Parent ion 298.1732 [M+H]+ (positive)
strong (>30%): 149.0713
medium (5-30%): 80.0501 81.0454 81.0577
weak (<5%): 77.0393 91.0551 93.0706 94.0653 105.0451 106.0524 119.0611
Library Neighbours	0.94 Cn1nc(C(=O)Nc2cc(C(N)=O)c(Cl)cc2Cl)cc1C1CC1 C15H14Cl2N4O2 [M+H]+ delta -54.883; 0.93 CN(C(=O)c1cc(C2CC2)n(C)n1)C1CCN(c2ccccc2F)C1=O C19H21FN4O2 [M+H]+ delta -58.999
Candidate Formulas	C10H27N5OS2 (+0.7 ppm), C15H21F2N3O (+2.2 ppm), C18H20FN3 (+6.0 ppm); 18 CHNOPSFCl formulas within 10 ppm
Formula	C15H21F2N3O
Fragments	149.0713 C8H9N2O+; 105.0451 C6H5N2+; 81.0577 C5H7N+
Smiles	Cn1nc(C(=O)NC2CCC(C(F)F)CC2)cc1C1CC1
Name	5-cyclopropyl-N-[4-(difluoromethyl)cyclohexyl]-1-methyl-1H-pyrazole-3-carboxamide
Instrument	Bruker timsTOF Pro 2
Collision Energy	60 eV
Ccs	174.7
